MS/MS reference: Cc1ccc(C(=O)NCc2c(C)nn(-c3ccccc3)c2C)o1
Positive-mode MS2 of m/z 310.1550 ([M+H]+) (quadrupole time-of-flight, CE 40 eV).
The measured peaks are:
m/z 109.029 , 10 [C6H5O2+]; 117.065 , 2; 118.066 , 5; 143.072 , 9; 144.081 , 15; 158.096 , 4; 168.081 , 3 [C12H10N+]; 169.079 , 3; 170.084 , 6 [C11H10N2+]; 173.108 , 9 [C11H13N2+]; 185.108 , 100 [C12H13N2+].
